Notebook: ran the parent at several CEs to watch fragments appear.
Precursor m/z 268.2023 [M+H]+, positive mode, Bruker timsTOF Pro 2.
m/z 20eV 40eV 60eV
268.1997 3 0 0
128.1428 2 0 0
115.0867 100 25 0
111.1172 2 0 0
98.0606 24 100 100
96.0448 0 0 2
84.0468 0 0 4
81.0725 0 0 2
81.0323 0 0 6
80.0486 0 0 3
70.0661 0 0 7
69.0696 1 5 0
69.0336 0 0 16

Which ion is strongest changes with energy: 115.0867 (C5H11N2O+) at the low end, 98.0606 (C5H8NO+) at the high end.
- Peak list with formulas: 115.0867 C5H11N2O+, 98.0606 C5H8NO+, 69.0336 C4H5O+
- Formula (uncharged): C14H25N3O2
- Give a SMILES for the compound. N(CC1CNC(=O)C1)C(=O)NCC1CCCCCC1
